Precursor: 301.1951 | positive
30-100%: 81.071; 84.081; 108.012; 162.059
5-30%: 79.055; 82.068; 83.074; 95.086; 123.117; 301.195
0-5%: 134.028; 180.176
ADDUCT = [M+H]+
FORMULA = C15H28N2O2S
PRECURSOR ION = C15H29N2O2S+
DIAGNOSTIC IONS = 84.081 = tetrahydropyridinium (piperidine type)
RDBE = 3
GROUPS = secondary amine, sulfonamide, piperidine
SMILES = CC1=CCCC(C)C1CNC1CCN(S(C)(=O)=O)CC1
INSTRUMENT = Bruker timsTOF Pro 2
COLLISION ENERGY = 40 eV
CCS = 168.8
